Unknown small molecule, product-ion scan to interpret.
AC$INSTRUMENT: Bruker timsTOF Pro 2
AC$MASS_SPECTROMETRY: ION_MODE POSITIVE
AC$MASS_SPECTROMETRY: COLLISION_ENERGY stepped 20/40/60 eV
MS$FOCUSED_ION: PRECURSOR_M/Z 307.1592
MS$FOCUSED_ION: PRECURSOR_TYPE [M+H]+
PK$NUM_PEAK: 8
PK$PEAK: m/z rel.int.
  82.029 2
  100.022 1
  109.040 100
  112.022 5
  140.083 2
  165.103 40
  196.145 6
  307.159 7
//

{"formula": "C15H22N4OS", "groups": "amide, pyrazole, thiazole", "smiles": "Cc1nn(C(C)(C)C)cc1C(=O)N(C)CCc1nccs1"}
